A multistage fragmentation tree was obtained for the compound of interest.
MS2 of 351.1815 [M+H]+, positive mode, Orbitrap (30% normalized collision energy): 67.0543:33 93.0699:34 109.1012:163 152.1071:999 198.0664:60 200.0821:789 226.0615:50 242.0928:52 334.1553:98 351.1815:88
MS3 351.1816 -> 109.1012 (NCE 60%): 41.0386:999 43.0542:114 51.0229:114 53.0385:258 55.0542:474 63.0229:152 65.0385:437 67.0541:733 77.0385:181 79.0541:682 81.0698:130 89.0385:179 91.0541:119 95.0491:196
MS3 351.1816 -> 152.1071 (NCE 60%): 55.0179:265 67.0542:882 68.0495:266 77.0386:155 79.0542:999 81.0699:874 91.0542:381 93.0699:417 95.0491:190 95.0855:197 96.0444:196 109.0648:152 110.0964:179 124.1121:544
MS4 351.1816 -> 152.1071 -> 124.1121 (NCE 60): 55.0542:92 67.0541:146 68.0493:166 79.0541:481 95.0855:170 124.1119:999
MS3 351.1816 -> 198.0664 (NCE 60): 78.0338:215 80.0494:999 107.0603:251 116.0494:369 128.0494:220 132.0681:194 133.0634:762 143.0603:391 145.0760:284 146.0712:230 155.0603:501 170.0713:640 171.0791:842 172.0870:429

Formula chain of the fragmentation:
C20H23N4O2+ -(C12H10N4O2)-> C8H13+
C20H23N4O2+ -(C11H9N3O)-> C9H14NO+ -(CO)-> C8H14N+
C20H23N4O2+ -(C9H15NO)-> C11H8N3O+
{"formula": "C20H22N4O2", "smiles": "O=C(CC1CC2CCC(C1)N2)Nc1ccc2nc(-c3ccco3)[nH]c2c1"}
